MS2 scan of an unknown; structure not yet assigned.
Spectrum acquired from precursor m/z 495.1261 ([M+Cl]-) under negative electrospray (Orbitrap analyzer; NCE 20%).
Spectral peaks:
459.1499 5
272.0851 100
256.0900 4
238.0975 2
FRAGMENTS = 459.1499 C25H23N4O3S-
NEUTRAL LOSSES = ClH (hydrogen chloride) to 459.1499
FORMULA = C25H24N4O3S
GROUPS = amide; lactam; methoxy; benzene ring; pyridine
SMILES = COc1ccc(N2C(=O)C(CC(=O)Nc3cccc(C)c3)N(Cc3ccncc3)C2=S)cc1
NAME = 2-[1-(4-methoxyphenyl)-5-oxo-3-(4-pyridinylmethyl)-2-thioxo-4-imidazolidinyl]-N-(3-methylphenyl)acetamide
